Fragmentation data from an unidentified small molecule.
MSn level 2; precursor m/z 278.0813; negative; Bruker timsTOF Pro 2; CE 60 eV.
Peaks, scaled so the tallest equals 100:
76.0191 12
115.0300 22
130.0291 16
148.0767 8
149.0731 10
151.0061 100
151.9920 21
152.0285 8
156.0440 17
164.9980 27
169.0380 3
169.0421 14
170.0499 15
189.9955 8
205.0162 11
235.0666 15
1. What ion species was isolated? [M-H]-
2. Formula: C12H14ClN5O
3. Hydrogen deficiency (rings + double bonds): 8
4. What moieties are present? amide, benzene ring, aryl chloride
5. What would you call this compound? N-[5-chloro-2-(1H-1,2,3,4-tetrazol-5-yl)phenyl]-2-methylbutanamide
6. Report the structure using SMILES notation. CCC(C)C(=O)Nc1cc(Cl)ccc1-c1nnn[nH]1
